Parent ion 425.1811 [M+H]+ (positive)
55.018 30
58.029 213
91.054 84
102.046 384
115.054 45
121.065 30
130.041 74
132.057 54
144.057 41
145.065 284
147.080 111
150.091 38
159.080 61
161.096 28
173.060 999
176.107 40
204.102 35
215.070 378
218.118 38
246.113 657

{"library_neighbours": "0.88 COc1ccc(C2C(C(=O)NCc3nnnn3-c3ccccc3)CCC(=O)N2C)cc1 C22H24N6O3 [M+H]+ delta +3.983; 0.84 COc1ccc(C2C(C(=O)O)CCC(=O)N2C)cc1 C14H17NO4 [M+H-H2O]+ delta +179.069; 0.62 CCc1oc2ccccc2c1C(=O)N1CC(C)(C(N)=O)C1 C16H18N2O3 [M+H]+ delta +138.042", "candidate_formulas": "C19H28ClF3N2O3 (-0.5 ppm), C22H24N4O5 (-2.0 ppm), C19H33FO5S2 (-3.6 ppm); 88 CHNOPSFCl formulas within 5 ppm", "formula": "C22H24N4O5", "fragments": "246.113 C14H16NO3+; 215.070 C13H11O3+; 173.060 C11H9O2+; 145.065 C10H9O+; 102.046 C8H6+", "smiles": "COc1ccc(C2C(C(=O)Nc3cccc(C(=O)NC(N)=O)c3)CCC(=O)N2C)cc1", "instrument": "Orbitrap ID-X, MSn scans merged into one pseudo-MS2", "collision_energy": "merged NCE 15/20/40/60"}
